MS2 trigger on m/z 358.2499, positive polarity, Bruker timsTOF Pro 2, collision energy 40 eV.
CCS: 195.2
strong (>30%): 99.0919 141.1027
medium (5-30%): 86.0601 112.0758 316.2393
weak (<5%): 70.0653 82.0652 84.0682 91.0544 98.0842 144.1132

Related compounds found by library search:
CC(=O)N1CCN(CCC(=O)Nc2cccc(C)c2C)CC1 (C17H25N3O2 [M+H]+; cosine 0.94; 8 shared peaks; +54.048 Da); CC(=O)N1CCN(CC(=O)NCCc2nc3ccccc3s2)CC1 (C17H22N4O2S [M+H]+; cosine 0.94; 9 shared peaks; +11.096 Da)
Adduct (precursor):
[M+H]+
Formula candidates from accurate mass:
C16H34F3N3S (+0.2 ppm), C12H33FN7O2P (+2.5 ppm), C21H31N3O2 (+2.8 ppm), C18H32F5N (-8.0 ppm), C19H30F3N3 (+9.6 ppm); 21 CHNOPSFCl formulas within 10 ppm
Elemental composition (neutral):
C21H31N3O2
Label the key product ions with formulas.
141.1027 C7H13N2O+, 112.0758 C6H10NO+, 99.0919 C5H11N2+
Give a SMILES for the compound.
N1(CC(=O)NCC2(c3ccccc3)CCCCC2)CCN(C(C)=O)CC1
Name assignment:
2-(4-acetylpiperazin-1-yl)-N-[(1-phenylcyclohexyl)methyl]acetamide
